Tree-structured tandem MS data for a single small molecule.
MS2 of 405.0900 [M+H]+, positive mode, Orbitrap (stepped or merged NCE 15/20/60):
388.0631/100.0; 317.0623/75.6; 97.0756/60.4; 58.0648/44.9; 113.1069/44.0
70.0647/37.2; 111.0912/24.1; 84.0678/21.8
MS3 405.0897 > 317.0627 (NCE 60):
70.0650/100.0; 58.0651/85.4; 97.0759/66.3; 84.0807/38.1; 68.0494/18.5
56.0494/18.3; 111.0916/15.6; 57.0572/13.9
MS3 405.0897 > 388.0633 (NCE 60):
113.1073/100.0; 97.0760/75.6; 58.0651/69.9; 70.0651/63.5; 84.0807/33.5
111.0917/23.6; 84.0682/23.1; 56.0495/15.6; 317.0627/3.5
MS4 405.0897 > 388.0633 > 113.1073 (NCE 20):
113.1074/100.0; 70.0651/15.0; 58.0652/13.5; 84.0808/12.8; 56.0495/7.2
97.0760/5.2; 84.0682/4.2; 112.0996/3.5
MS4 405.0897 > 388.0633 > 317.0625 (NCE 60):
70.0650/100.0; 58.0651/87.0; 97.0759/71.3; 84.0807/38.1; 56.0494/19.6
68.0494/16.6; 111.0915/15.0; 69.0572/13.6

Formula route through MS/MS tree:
C14H21N4O6S2+ -(C2H4N2O2)-> C12H17N2O4S2+
C14H21N4O6S2+ -(H3N)-> C14H18N3O6S2+ -(C8H5NO6S2)-> C6H13N2+
C14H21N4O6S2+ -(H3N)-> C14H18N3O6S2+ -(C2HNO2)-> C12H17N2O4S2+
FORMULA	C14H20N4O6S2
SMILES	NC(=O)NC(=O)C(C)N1CCN(S(=O)(=O)c2cc(C(=O)OC)cs2)CC1
